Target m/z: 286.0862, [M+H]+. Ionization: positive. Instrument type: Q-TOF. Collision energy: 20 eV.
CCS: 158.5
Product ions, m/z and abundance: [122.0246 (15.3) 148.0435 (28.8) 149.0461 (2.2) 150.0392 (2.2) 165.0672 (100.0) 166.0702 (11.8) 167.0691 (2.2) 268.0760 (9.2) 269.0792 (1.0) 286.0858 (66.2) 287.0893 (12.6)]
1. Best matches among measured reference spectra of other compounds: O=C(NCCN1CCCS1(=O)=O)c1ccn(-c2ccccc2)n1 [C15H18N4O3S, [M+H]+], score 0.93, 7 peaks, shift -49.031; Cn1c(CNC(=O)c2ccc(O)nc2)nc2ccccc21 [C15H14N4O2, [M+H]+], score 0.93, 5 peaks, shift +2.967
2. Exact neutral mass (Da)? 285.0783
3. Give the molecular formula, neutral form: C11H15N3O4S
4. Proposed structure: O=C(NCCN1CCCS1(=O)=O)c1cccnc1O
